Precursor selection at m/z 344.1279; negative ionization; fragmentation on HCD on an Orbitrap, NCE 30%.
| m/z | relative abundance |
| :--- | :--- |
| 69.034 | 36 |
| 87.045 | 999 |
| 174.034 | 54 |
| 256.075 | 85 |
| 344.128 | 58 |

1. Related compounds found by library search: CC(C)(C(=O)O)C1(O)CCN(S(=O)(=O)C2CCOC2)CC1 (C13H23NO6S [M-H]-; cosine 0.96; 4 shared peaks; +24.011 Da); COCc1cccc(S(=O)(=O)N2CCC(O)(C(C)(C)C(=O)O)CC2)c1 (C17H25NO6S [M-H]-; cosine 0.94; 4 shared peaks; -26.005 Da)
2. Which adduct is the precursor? [M-H]-
3. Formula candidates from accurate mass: C17H28ClNS2 (0.0 ppm), C11H21F2N3O7 (+1.2 ppm), C14H23N3O5S (-1.9 ppm); 31 CHNOPSFCl formulas within 5 ppm
4. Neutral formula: C14H23N3O5S
5. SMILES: CCn1cc(S(=O)(=O)N2CCC(O)(C(C)(C)C(=O)O)CC2)cn1
